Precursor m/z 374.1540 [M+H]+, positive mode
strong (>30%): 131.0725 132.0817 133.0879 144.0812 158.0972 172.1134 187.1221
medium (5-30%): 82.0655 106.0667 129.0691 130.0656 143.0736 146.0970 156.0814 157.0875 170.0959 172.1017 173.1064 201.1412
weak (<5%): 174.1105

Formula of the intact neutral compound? C19H23N3O3S
Compound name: 5-({2,8-dimethyl-1H,2H,3H,4H,4aH,5H,9bH-pyrido[4,3-b]indol-5-yl}sulfonyl)-2-methoxypyridine
Elucidated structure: COc1ccc(S(=O)(=O)N2c3ccc(C)cc3C3CN(C)CCC32)cn1
Instrument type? Bruker timsTOF Pro 2
Energy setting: 60 eV
Collision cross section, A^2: 187.4
